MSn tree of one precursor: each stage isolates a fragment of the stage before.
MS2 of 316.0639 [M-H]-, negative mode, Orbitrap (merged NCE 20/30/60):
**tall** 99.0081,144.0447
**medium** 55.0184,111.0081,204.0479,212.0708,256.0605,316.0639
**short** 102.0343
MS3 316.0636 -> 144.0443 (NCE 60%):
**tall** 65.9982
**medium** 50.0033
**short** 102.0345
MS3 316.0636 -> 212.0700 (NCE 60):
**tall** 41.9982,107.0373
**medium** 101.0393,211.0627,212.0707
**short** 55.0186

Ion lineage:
C16H14NO4S- -(C3H4O2S)-> C13H10NO2-
{"formula": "C16H15NO4S", "name": "(8-benzoyl-5-oxo-2,3,6,7-tetrahydro-5H-[1,3]thiazolo[3,2-a]pyridin-6-yl)acetic acid", "smiles": "O=C(O)CC1CC(C(=O)c2ccccc2)=C2SCCN2C1=O"}
